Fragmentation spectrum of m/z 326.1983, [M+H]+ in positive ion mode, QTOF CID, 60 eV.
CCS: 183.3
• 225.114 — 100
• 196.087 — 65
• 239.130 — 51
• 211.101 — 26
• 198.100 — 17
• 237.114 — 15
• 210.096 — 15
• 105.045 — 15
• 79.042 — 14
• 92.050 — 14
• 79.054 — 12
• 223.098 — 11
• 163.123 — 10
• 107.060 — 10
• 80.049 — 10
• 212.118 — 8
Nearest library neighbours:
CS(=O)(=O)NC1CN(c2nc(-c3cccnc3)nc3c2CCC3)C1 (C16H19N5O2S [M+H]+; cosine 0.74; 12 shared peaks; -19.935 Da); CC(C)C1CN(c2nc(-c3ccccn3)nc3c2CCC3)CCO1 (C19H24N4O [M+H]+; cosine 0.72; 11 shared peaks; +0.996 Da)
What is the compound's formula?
C18H23N5O
Major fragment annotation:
239.130 C14H15N4+, 237.114 C14H13N4+, 225.114 C13H13N4+, 196.087 C12H10N3+, 79.042 C5H5N+
Translate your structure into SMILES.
OCCN1CCN(c2nc(-c3ccncc3)nc3c2CCC3)CC1
